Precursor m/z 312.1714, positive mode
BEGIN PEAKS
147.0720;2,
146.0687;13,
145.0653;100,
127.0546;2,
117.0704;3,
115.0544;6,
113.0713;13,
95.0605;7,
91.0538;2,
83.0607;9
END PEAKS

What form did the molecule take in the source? [M+H]+. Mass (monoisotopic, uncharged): 311.1634. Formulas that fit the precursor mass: C12H27Cl2N5 (-0.7 ppm), C18H21N3O2 (+2.4 ppm), C11H26FN5S2 (+8.9 ppm), C12H26ClN3O4 (+9.4 ppm); 24 CHNOPSFCl formulas within 10 ppm. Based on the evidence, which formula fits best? C18H21N3O2. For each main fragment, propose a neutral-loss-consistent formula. 145.0653 C10H9O+, 115.0544 C9H7+, 113.0713 C5H9N2O+, 95.0605 C5H7N2+, 83.0607 C4H7N2+. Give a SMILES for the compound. Cc1oc2ccccc2c1CNC1CCOC1c1ccnn1C. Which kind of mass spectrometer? Bruker timsTOF Pro 2. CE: 40 eV. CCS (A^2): 163.4.
